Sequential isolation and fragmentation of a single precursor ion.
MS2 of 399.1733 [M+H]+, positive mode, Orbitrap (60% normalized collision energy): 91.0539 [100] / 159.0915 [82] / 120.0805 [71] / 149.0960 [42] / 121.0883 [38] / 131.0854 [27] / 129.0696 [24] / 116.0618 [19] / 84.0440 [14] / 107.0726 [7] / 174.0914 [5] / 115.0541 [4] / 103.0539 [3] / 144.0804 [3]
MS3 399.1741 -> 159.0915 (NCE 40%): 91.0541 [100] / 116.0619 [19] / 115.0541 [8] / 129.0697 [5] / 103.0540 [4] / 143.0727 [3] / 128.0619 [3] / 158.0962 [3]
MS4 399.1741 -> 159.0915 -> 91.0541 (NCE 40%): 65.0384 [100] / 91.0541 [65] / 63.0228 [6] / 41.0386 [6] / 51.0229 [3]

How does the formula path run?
C22H27N2O3S+ -(C12H16O3S)-> C10H11N2+ -(C3H4N2)-> C7H7+
Elemental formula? C22H26N2O3S
Propose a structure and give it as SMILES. Cc1ccc(N2CC(CNS(=O)(=O)c3ccc4c(c3)CCCC4)CC2=O)cc1
